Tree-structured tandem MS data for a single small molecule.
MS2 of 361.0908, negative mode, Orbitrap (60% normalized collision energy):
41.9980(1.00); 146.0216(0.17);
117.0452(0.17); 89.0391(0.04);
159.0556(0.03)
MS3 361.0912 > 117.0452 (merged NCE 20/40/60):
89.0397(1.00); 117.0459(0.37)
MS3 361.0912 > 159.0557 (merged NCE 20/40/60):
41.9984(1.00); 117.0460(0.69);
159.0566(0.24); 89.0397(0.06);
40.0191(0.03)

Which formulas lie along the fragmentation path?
C17H12F3N4O2- -(C10H7F3N2O2)-> C7H5N2-
C17H12F3N4O2- -(C8H5F3N2O)-> C9H7N2O-
{"adduct": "[M-H]-", "formula": "C17H13F3N4O2", "smiles": "O=C(NCCc1nnc(-c2ccccc2)o1)c1ccnc(C(F)(F)F)c1"}
